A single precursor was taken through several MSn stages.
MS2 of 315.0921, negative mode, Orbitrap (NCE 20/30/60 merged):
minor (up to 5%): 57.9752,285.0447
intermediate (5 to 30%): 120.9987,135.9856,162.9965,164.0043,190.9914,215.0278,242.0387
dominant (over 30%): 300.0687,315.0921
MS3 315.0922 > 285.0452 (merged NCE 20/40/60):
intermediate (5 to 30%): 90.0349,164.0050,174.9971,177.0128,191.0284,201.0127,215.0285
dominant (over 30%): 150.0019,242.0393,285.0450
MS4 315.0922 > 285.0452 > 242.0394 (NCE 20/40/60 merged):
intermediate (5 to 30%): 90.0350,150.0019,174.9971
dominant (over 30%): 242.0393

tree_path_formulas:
C15H15N4O2S- -(C2H6)-> C13H9N4O2S- -(CHNO)-> C12H8N3OS-
1. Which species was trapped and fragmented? [M-H]-
2. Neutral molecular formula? C15H16N4O2S
3. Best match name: 1-ethyl-N-(6-methoxy-1,3-benzothiazol-2-yl)-3-methyl-1H-pyrazole-5-carboxamide
4. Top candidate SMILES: CCn1nc(C)cc1C(=O)Nc1nc2ccc(OC)cc2s1
